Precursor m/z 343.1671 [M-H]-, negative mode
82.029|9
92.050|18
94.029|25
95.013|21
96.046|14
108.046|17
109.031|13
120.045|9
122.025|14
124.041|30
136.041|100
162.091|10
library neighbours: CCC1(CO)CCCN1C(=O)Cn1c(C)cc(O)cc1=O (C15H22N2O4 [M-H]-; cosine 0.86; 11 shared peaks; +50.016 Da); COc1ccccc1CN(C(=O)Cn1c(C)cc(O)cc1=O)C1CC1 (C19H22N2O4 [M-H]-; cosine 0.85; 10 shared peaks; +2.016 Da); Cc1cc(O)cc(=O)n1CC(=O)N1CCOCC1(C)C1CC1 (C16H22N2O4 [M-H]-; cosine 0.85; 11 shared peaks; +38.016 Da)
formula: C19H24N2O4
precursor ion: C19H23N2O4-
fragments: 136.041 C7H6NO2-, 124.041 C6H6NO2-, 94.029 C5H4NO-
smiles: COc1c(C)cc(CN(C)C(=O)Cn2c(C)cc(O)cc2=O)cc1C
instrument: Bruker timsTOF Pro 2
collision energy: 60 eV
ccs: 176.6
